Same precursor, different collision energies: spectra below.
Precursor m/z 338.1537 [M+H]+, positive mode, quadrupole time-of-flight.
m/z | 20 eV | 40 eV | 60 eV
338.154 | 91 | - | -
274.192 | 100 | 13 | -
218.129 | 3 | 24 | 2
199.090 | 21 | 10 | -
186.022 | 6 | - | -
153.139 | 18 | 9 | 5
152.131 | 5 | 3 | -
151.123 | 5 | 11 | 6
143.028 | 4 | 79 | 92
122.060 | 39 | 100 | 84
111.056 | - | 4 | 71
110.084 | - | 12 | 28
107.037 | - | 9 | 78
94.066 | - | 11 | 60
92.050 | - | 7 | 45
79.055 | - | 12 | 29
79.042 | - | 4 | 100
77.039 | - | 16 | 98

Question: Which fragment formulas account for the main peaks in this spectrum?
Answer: 199.090 C9H15N2OS+, 153.139 C9H17N2+, 151.123 C9H15N2+, 143.028 C5H7N2OS+, 122.060 C7H8NO+, 110.084 C6H10N2+, 107.037 C6H5NO+, 94.066 C6H8N+
Question: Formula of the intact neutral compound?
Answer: C16H23N3O3S
Question: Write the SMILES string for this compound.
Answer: CCCCn1c(S(=O)(=O)Cc2cccc(OC)n2)nc(C)c1C
